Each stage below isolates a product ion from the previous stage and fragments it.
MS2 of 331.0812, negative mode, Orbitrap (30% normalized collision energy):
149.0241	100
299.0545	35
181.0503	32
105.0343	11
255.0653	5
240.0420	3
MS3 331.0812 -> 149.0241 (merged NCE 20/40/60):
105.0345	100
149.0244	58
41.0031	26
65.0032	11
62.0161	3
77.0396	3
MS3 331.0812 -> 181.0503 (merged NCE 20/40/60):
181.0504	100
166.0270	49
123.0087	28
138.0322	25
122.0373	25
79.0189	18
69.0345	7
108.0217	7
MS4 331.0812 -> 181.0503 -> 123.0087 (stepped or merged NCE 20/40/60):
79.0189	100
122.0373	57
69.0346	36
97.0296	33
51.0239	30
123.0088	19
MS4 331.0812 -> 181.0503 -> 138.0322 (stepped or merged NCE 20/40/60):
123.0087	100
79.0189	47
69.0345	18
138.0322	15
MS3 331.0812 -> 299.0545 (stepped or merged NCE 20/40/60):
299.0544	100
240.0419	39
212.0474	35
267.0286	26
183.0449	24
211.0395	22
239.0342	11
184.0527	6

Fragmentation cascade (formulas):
C17H15O7- -(C9H10O4)-> C8H5O3-
C17H15O7- -(C8H6O3)-> C9H9O4- -(C3H6O)-> C6H3O3-
C17H15O7- -(C8H6O3)-> C9H9O4- -(C2H3O)-> C7H6O3-
C17H15O7- -(CH4O)-> C16H11O6-
1. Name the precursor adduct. [M-H]-
2. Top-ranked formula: C17H16O7
3. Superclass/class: Benzenoids > Benzene and substituted derivatives > Benzophenones
4. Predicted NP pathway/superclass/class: Polyketides > Aromatic polyketides > Benzophenones
5. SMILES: COC(=O)c1cc(O)cc(OC)c1C(=O)c1c(O)cc(C)cc1O
6. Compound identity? Sulochrin
